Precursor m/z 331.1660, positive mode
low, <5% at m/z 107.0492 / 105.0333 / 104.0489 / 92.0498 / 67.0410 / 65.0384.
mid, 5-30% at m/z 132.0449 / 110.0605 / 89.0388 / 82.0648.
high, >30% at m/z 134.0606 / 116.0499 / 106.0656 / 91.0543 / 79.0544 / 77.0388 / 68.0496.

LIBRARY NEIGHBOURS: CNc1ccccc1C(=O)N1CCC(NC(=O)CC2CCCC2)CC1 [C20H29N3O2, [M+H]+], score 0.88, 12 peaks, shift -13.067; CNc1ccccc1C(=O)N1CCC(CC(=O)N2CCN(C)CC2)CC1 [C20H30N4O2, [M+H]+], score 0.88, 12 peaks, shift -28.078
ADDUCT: [M+H]+
NEUTRAL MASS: 330.1580
FORMULA: C18H22N2O4
SMILES: CCOC(=O)c1ccccc1N(C)C(=O)CCc1c(C)noc1C
INSTRUMENT: Bruker timsTOF Pro 2
COLLISION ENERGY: 60 eV
CCS: 174.4
